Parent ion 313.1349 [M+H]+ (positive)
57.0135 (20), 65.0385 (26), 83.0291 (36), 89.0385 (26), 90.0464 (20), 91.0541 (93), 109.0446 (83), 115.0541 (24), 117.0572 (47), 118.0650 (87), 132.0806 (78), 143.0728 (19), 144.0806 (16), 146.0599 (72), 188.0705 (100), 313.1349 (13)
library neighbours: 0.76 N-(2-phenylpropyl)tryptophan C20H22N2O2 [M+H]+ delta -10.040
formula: C18H17FN2O2
fragments: 188.0705 C11H10NO2+; 146.0599 C9H8NO+; 132.0806 C9H10N+; 118.0650 C8H8N+; 117.0572 C8H7N+; 109.0446 C7H6F+; 91.0541 C7H7+; 89.0385 C7H5+
groups: carboxylic acid; secondary amine; benzene ring; indole; aryl fluoride
smiles: O=C(O)C(Cc1c[nH]c2ccccc12)NCc1ccccc1F
name: N-(2-fluorobenzyl)tryptophan
instrument: Orbitrap ID-X, MSn scans merged into one pseudo-MS2
collision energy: NCE 20/30/40/60 merged
